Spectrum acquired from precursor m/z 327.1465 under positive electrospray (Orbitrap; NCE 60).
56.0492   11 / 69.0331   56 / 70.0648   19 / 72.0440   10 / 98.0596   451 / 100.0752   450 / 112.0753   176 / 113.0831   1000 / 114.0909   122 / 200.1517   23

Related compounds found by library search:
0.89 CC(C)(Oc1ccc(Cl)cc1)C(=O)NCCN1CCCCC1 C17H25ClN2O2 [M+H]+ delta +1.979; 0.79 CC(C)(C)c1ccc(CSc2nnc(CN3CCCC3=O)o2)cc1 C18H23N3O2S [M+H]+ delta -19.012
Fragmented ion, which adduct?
[M+H]+
Provide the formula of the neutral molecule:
C16H23ClN2O3
Fragment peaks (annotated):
114.0909 C6H12NO+; 113.0831 C6H11NO+; 112.0753 C6H10NO+; 100.0752 C5H10NO+; 98.0596 C5H8NO+
Structure, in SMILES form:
CC(C)(Oc1ccc(Cl)cc1)C(=O)NCCN1CCOCC1
